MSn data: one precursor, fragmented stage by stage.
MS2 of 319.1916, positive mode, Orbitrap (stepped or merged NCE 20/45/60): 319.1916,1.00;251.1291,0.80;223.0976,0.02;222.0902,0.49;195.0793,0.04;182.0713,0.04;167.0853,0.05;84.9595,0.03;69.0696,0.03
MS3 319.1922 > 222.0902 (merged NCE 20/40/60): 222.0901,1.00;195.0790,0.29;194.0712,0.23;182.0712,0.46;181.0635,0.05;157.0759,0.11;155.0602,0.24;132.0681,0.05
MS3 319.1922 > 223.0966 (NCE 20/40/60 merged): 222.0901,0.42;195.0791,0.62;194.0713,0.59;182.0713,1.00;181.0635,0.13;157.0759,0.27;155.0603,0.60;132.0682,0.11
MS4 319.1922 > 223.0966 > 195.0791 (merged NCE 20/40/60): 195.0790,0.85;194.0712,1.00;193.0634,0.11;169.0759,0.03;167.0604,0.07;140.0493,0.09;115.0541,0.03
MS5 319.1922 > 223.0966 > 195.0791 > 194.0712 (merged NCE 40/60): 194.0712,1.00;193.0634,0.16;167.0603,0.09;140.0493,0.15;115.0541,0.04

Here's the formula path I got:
C20H23N4+ -(C7H13)-> C13H10N4+
C20H23N4+ -(C7H12)-> C13H11N4+ -(CH2N)-> C12H9N3+ -(H)-> C12H8N3+
adduct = [M+H]+
formula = C20H22N4
smiles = CCCc1cc(NC2CCCC2)n2c(nc3ccccc32)c1C#N
